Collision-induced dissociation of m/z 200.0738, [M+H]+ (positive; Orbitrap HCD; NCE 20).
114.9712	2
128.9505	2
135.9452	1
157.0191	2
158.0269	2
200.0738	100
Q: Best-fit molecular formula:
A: C9H13NO2S
Q: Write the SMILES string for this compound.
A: Cc1nc(CC(C)C)sc1C(=O)O
